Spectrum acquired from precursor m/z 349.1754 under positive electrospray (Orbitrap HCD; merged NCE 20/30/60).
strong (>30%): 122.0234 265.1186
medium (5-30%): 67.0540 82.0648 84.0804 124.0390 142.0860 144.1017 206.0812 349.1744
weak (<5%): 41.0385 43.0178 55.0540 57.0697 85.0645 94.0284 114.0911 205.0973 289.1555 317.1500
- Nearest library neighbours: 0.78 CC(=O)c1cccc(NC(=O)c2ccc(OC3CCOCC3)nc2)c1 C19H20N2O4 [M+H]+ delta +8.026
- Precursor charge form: [M+H]+
- Identify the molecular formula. C18H24N2O5
- To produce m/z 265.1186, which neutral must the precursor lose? C5H8O
- Can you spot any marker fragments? 84.0804 = tetrahydropyridinium (piperidine type); 57.0697 = butyl cation
- Assigned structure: COC(=O)C1CCCCN1C(=O)c1ccc(OC2CCOCC2)nc1
